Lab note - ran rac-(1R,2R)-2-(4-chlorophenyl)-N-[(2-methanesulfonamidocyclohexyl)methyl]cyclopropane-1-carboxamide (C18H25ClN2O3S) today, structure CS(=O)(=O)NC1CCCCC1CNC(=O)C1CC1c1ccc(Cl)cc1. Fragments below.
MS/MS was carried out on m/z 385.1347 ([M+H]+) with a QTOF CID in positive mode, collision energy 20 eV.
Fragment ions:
207.117: 100;
385.135: 79 C18H26ClN2O3S+;
290.131: 63 C17H21ClNO+;
179.026: 31 C10H8ClO+;
112.112: 10 C7H14N+;
208.052: 8 C11H11ClNO+;
144.057: 6;
196.053: 4 C10H11ClNO+;
233.095: 2 C9H17N2O3S+
